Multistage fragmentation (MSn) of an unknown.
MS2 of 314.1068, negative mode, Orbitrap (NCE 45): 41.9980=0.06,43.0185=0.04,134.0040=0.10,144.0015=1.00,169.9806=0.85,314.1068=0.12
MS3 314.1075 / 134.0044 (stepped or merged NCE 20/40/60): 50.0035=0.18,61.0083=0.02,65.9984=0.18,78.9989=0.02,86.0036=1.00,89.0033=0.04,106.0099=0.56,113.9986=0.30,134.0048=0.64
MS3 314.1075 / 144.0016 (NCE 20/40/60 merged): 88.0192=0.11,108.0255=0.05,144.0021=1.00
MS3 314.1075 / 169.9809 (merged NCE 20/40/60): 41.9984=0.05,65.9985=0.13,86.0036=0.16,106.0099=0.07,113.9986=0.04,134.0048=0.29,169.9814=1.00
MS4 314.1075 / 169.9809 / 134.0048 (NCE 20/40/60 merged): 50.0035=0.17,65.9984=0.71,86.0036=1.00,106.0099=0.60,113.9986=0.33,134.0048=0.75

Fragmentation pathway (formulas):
C14H18ClFN3O2-, minus C7H17ClN2O gives C7HFNO-
C14H18ClFN3O2-, minus C8H14N2O2 gives C6H4ClFN-
C14H18ClFN3O2-, minus C7H16N2O gives C7H2ClFNO-, minus ClH gives C7HFNO-
Precursor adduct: [M-H]-
MolecularFormula: C14H19ClFN3O2
SMILES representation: CC(O)CN1CCN(C(=O)Nc2cc(F)cc(Cl)c2)CC1
